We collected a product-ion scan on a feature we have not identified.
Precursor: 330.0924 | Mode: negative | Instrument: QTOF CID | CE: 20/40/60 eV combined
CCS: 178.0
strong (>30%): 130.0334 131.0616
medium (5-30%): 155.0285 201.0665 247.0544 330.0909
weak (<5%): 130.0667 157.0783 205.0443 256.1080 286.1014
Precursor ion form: [M-H]-. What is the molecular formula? C16H17N3O3S. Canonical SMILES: Cc1ccccc1-n1c(SCC(=O)NC2CC2)nc(O)cc1=O.
